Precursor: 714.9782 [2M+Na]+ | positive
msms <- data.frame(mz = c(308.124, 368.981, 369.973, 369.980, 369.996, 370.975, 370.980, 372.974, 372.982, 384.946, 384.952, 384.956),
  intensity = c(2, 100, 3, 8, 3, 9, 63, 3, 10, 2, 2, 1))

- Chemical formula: C13H12Cl2N2O3S
- Instrument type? Bruker timsTOF Pro 2
- CE: 40 eV
- Collision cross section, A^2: 257.5
